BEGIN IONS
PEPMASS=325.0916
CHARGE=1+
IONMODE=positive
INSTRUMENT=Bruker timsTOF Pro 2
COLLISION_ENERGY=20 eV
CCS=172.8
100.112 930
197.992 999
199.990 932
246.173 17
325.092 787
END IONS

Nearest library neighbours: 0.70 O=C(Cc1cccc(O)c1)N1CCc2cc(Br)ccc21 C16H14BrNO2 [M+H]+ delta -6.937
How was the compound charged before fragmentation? [M+H]+
Anyone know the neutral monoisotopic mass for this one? 324.0837
Neutral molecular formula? C15H21BrN2O
2D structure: Cc1cc(NCC(=O)N2CCCCCC2)ccc1Br
Name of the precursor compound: 1-(azepan-1-yl)-2-[(4-bromo-3-methylphenyl)amino]ethan-1-one
